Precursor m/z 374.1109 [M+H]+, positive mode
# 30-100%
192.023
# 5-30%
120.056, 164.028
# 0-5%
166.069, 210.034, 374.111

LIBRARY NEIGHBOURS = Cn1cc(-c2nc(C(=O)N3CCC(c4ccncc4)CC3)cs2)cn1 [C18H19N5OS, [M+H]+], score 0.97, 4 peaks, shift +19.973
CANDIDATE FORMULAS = C17H25ClNO2PS (+1.1 ppm), C17H19N5OS2 (+1.4 ppm), C16H15N5O6 (+3.7 ppm); 114 CHNOPSFCl formulas within 10 ppm
FORMULA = C17H19N5OS2
RDBE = 11
SMILES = Cc1cnc(C2CCN(C(=O)c3csc(-c4cnn(C)c4)n3)CC2)s1
INSTRUMENT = Bruker timsTOF Pro 2
COLLISION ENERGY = 40 eV
CCS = 184.6
